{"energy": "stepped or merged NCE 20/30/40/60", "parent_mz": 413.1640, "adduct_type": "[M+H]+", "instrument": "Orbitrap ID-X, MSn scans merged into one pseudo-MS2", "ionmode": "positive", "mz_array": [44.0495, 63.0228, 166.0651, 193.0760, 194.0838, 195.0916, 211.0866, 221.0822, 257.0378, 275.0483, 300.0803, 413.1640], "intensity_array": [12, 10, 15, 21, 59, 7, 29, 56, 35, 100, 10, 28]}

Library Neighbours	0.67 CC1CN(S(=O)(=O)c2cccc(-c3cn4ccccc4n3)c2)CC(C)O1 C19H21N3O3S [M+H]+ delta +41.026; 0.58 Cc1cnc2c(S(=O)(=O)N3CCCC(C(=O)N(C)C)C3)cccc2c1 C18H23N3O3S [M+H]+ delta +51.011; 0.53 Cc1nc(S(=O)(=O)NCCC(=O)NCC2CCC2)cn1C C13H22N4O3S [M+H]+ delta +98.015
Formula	C21H24N4O3S
Fragments	300.0803 C15H14N3O2S+; 257.0378 C13H9N2O2S+; 195.0916 C13H11N2+; 193.0760 C13H9N2+; 44.0495 C2H6N+
Smiles	CN(CC(=O)NC1CCCC1)S(=O)(=O)c1ccc2nc(-c3ccccc3)[nH]c2c1
Name	N-CYCLOPENTYL-2-(N-METHYL2-PHENYL-1H-1,3-BENZODIAZOLE-5-SULFONAMIDO)ACETAMIDE
